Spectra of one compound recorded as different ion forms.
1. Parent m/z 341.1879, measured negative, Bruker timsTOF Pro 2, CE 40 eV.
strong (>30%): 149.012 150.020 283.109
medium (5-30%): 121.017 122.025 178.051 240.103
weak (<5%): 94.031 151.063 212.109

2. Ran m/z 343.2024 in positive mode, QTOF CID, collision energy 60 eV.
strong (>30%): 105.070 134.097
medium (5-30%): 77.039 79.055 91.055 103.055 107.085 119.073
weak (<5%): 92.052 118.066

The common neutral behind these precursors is 342.1952 from 341.1879 as [M-H]-, 342.1951 from 343.2024 as [M+H]+.
1. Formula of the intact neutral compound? C20H26N2O3
2. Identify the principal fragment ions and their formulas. from the [M-H]- precursor, 283.109 C16H15N2O3-; 178.051 C9H8NO3-; 151.063 C8H9NO2-
3. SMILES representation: CCOc1ccc(NC(=O)CNc2cc(C)ccc2C)cc1OCC
